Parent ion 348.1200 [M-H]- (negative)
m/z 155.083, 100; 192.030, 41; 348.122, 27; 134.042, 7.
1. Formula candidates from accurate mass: C17H20FN3O2S (+3.6 ppm), C14H18F3N3O4 (+6.7 ppm), C12H23N5O3S2 (+8.7 ppm), C12H25ClFNO7 (-8.8 ppm); 75 CHNOPSFCl formulas within 10 ppm
2. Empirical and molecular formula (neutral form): C17H20FN3O2S
3. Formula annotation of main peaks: 192.030 C10H7FNS-; 155.083 C7H11N2O2-
4. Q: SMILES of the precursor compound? CC(C)NC(=O)CCNC(=O)c1cnc(Cc2ccc(F)cc2)s1
5. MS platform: Bruker timsTOF Pro 2
6. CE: stepped 20/40/60 eV
7. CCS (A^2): 188.4
